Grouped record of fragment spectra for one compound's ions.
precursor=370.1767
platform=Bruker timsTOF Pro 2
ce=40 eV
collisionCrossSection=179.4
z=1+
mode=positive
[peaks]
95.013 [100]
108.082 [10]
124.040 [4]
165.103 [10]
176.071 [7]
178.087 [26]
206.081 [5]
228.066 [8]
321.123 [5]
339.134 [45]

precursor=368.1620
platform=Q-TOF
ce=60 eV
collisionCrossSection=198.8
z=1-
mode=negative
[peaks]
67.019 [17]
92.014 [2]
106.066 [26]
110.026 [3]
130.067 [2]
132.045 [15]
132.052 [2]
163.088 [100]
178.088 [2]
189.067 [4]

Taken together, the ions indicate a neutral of 369.1694 from 370.1767 as [M+H]+; 369.1693 from 368.1620 as [M-H]-.
Question: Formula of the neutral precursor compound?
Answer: C20H23N3O4
Question: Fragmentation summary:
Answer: from the [M+H]+ precursor, 339.134 C19H19N2O4+; 178.087 C10H12NO2+; 165.103 C9H13N2O+; 108.082 C7H10N+; 95.013 C5H3O2+
Question: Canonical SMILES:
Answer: CNC(=O)c1ccc(C)c(NC(=O)C2CCN(C(=O)c3ccoc3)CC2)c1
